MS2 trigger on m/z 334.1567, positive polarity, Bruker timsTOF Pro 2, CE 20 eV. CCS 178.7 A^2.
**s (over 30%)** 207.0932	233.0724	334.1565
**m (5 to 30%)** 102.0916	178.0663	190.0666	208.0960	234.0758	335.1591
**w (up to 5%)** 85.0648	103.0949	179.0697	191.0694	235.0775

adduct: [M+H]+
formula: C17H20FN3O3
smiles: C1COCC1CNC(=O)NCCc1coc(-c2ccc(F)cc2)n1
name: 3-{2-[2-(4-fluorophenyl)-1,3-oxazol-4-yl]ethyl}-1-[(oxolan-3-yl)methyl]urea
